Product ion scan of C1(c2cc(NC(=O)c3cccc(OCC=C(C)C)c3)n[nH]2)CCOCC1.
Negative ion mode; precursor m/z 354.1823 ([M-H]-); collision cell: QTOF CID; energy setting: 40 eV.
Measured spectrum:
# large (over 30%)
284.105 [C15H14N3O3-] 192.078 [C9H10N3O2-] 285.112 [C15H15N3O3-]
# medium (5 to 30%)
286.121 [C15H16N3O3-] 199.040 92.027 [C4H2N3-] 257.117 162.067 [C8H8N3O-]
# small (up to 5%)
228.077 [C12H10N3O2-] 256.109 [C14H14N3O2-] 254.094 [C14H12N3O2-]
CCS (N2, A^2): 200.3
